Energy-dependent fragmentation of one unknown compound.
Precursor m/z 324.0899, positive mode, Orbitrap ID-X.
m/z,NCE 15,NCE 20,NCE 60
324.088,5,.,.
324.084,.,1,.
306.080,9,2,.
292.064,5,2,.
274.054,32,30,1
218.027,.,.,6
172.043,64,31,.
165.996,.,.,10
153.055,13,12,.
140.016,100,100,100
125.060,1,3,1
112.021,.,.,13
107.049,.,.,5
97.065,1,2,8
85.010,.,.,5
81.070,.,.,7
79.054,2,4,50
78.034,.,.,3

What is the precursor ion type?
[M+H]+
Major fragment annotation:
274.054 C14H12NO3S+, 172.043 C7H10NO2S+, 153.055 C8H9O3+, 140.016 C6H6NOS+, 112.021 C5H6NS+, 79.054 C6H7+
Chemical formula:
C15H17NO5S
Structure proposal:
COC(=O)c1cc(C)sc1NC(=O)C1CC=CCC1C(=O)O
